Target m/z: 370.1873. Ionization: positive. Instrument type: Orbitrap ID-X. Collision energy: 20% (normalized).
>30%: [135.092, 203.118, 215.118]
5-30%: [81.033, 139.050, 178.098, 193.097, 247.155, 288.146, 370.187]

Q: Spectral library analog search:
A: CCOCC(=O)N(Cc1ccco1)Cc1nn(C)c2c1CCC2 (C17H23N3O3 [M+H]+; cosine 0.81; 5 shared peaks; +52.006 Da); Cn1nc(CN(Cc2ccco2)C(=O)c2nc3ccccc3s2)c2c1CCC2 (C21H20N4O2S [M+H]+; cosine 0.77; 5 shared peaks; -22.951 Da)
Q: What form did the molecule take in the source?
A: [M+H]+
Q: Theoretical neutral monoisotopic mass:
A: 369.1801
Q: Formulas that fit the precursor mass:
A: C19H23N5O3 (-0.2 ppm), C11H24F5N5O3 (+0.3 ppm), C13H29Cl2N7O (-2.8 ppm), C14H32ClN5S2 (+3.4 ppm); 25 CHNOPSFCl formulas within 5 ppm
Q: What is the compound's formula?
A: C19H23N5O3
Q: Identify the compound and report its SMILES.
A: c1ccc(CN(Cc2nn(C)c3c2CCC3)C(=O)c2cn(C)nc2OC)o1
